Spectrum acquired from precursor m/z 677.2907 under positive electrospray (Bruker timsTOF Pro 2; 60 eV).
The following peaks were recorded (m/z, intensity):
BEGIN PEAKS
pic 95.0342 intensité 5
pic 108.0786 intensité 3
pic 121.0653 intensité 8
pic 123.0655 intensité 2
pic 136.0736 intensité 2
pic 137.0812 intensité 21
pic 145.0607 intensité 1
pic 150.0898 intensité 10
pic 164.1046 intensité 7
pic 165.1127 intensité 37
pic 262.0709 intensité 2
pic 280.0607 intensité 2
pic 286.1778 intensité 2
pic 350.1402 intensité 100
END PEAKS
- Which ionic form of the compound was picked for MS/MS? [2M+Na]+
- Suggest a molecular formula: C16H25NO4S
- Connectivity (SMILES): c1ccc(CS(=O)(=O)C(C)C(=O)NC(C)(C)CC)cc1OC
